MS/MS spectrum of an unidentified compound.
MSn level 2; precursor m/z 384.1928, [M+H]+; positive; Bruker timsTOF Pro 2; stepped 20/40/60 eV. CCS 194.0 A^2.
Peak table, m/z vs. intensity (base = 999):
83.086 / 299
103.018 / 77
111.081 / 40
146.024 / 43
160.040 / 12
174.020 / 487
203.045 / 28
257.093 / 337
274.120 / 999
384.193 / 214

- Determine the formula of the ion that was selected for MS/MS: C21H26N3O4+
- Which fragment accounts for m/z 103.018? C7H3O+
- Elemental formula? C21H25N3O4
- Any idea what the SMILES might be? O=C1NC(=O)c2cc(C(=O)N3CCC(NC(=O)C4CCCCC4)CC3)ccc21
- Compound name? N-[1-(1,3-dioxo-2,3-dihydro-1H-isoindole-5-carbonyl)piperidin-4-yl]cyclohexanecarboxamide
